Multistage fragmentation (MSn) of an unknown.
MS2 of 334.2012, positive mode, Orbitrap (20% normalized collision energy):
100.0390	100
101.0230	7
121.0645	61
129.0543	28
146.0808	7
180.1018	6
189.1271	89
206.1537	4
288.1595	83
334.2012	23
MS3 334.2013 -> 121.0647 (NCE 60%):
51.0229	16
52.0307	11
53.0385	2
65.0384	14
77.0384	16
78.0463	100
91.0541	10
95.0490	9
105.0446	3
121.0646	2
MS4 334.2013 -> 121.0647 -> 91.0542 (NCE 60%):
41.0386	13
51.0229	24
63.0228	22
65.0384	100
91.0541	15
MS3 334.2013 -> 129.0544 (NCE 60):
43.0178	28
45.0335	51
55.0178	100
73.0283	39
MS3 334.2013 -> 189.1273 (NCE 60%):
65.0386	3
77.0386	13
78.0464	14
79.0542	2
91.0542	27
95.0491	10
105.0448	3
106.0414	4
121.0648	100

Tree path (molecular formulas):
C19H28NO4+ -(C11H19NO3)-> C8H9O+ -(CH2O)-> C7H7+
C19H28NO4+ -(C13H19NO)-> C6H9O3+
C19H28NO4+ -(C6H11NO3)-> C13H17O+
What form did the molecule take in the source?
[M+H]+
Assigned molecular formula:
C19H27NO4
Predicted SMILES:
C1CCC(CNC(=O)CCC(=O)OCC)(c2ccc(OC)cc2)C1
